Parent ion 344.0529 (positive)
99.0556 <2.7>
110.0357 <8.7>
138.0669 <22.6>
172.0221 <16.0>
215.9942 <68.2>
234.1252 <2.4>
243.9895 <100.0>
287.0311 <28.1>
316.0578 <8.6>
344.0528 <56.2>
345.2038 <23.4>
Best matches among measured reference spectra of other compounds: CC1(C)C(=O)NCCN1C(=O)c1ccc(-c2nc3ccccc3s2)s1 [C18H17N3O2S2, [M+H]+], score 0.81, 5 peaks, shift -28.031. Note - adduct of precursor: [M+H]+. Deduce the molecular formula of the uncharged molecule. C16H13N3O2S2. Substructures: amide; lactam; benzene ring; piperazine; thiophene; thiazole. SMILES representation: O=C1CN(C(=O)c2ccc(-c3nc4ccccc4s3)s2)CCN1. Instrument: Bruker timsTOF Pro 2. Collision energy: stepped 20/40/60 eV. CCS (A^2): 181.6.
